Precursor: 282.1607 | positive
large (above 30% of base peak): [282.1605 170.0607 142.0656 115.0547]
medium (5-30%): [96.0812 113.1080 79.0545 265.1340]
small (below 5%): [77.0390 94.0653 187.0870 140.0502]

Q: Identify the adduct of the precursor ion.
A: [M+H]+
Q: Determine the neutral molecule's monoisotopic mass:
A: 281.1528
Q: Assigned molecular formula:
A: C17H19N3O
Q: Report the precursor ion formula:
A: C17H20N3O+
Q: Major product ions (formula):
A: 170.0607 C11H8NO+; 142.0656 C10H8N+; 96.0812 C6H10N+
Q: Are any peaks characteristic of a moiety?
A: 77.0390 = phenyl
Q: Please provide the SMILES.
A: NC12CCC1CN(C(=O)Cc1cncc3ccccc13)C2
Q: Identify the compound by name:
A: rac-1-[(1R,5S)-1-amino-3-azabicyclo[3.2.0]heptan-3-yl]-2-(isoquinolin-4-yl)ethan-1-one
Q: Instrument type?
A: Bruker timsTOF Pro 2
Q: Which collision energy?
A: 20/40/60 eV combined
Q: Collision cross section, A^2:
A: 171.8
